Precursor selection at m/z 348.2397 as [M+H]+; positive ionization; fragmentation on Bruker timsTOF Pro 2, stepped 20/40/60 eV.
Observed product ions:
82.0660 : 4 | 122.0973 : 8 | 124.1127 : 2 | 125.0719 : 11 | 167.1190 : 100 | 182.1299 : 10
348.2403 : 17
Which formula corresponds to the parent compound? C18H29N5O2
What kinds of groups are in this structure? tertiary amine, urea, piperazine, pyrrolidine
Enter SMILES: Cc1cc(CN2CCN(C(=O)NCC3CCN(C4CC4)C3)CC2)on1
